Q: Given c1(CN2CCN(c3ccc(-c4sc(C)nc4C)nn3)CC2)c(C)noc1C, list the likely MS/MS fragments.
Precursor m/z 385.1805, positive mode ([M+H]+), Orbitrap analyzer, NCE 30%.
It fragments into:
Mass|RA|Annotation
68.0490|18|C4H6N+
110.0596|62|C6H8NO+
233.0852|7|C11H13N4S+
274.1117|3|C13H16N5S+
276.1277|100|C13H18N5S+
385.1810|6|C19H25N6OS+
